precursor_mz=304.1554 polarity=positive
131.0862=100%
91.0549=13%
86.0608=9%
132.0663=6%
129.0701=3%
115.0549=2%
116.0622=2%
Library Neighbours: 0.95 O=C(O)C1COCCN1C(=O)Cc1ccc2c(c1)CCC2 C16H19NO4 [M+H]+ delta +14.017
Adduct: [M+H]+
Neutral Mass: 303.1471
Candidate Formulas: C12H24F3NO2S (+0.5 ppm), C17H21NO4 (+3.5 ppm), C18H22FNS (+8.0 ppm), C12H19F2N5O2 (-8.4 ppm), C7H23Cl2N9 (+9.2 ppm); 23 CHNOPSFCl formulas within 10 ppm
Formula: C17H21NO4
Smiles: O=C(O)C1CN(C(=O)CC2CCCc3ccccc32)CCO1
Name: 4-[2-(1,2,3,4-tetrahydronaphthalen-1-yl)acetyl]morpholine-2-carboxylic acid
Instrument: Bruker timsTOF Pro 2
Collision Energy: 40 eV
